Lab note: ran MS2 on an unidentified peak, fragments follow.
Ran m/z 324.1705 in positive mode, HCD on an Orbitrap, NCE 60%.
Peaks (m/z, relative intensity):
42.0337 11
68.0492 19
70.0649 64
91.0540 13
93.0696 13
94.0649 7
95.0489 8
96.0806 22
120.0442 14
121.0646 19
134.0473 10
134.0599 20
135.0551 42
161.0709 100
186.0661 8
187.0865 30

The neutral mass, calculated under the [M+H]+ assumption, is 324.1705 - 1.0073 = 323.1632 Da.
My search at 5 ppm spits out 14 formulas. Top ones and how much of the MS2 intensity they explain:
C19H21N3O2 -0.5 ppm, 100%
C10H23FN7O2P -0.8 ppm, 81%
C16H22FN3O3 -4.0 ppm, 98%
C12H18FN9O +4.3 ppm, 100%
Candidate C19H21N3O2 preferred (-0.5 ppm, RDBE 11); candidates such as C12H18FN9O achieve the same coverage only with more heteroatom kinds.
Which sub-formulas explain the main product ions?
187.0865 C11H11N2O+, loss of C8H11NO
161.0709 C9H9N2O+, loss of C10H13NO
135.0551 C7H7N2O+, loss of C12H15NO
134.0599 C8H8NO+, loss of C11H14N2O
121.0646 C8H9O+, loss of C11H13N3O
120.0442 C7H6NO+, loss of C12H16N2O
96.0806 C6H10N+, loss of C13H12N2O2
70.0649 C4H8N+, loss of C15H14N2O2
68.0492 C4H6N+, loss of C15H16N2O2
Confirmed: c1ccc(OCCN2CCN(c3nc4ccccc4o3)CC2)cc1 (C19H21N3O2).
